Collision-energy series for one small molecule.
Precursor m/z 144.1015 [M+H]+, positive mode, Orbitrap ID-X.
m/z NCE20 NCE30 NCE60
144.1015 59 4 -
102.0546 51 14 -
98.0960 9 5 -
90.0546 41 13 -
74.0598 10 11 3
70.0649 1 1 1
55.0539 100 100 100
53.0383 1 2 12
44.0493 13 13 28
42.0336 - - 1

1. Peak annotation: 102.0546 C4H8NO2+, 90.0546 C3H8NO2+, 74.0598 C3H8NO+, 55.0539 C4H7+, 53.0383 C4H5+, 44.0493 C2H6N+
2. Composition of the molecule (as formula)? C7H13NO2
3. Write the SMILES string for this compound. CN(CC(=O)O)C1CCC1
